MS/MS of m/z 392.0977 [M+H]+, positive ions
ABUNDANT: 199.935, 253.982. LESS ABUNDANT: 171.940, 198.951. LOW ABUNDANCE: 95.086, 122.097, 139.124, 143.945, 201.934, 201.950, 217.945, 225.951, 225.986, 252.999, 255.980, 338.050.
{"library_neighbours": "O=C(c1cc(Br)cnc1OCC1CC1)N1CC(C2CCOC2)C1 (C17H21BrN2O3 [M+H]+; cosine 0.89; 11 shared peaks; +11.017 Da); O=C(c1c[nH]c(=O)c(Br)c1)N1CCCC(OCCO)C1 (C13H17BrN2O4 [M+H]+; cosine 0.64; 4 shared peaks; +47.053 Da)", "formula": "C18H22BrN3O2", "groups": "amide; nitrile; pyridine; aryl bromide", "smiles": "N#CC1CCC(CNC(=O)c2cc(Br)cnc2OCC2CC2)CC1", "instrument": "Bruker timsTOF Pro 2", "collision_energy": "40 eV", "ccs": "195.8"}
